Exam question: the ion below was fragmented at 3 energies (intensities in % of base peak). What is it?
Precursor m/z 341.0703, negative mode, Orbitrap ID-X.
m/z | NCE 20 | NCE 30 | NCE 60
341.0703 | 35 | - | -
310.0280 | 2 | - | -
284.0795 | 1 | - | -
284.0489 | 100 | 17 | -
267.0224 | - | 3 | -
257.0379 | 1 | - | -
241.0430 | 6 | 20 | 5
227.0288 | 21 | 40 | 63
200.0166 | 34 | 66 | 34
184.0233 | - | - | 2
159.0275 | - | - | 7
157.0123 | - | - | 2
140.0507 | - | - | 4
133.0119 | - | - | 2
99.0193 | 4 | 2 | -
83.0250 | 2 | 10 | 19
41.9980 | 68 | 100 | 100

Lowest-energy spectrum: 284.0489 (C14H10N3O2S-) on top. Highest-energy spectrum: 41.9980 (CNO-) on top.
Q: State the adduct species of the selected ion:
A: [M-H]-
Q: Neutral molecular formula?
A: C16H14N4O3S
Q: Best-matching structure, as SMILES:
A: CNC(=O)NC(=O)Cn1cnc2sc(-c3ccccc3)cc2c1=O
